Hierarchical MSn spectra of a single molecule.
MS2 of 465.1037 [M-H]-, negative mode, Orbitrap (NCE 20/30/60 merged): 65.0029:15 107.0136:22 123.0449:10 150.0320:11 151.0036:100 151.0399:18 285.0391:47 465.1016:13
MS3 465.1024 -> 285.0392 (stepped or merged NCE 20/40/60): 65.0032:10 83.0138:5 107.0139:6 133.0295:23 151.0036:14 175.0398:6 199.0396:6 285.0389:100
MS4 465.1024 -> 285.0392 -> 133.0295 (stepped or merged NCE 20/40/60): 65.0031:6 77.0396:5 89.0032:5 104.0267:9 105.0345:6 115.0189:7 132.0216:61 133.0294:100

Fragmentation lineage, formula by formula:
C21H21O12- -(C6H12O6)-> C15H9O6- -(C7H4O4)-> C8H5O2-
{"formula": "C21H22O12", "class": "Flavonoids / Flavonoid glycosides", "name": "Taxifolin-3-glucoside", "smiles": "O=C1c2c(O)cc(O)cc2OC(c2ccc(O)c(O)c2)C1OC1OC(CO)C(O)C(O)C1O"}
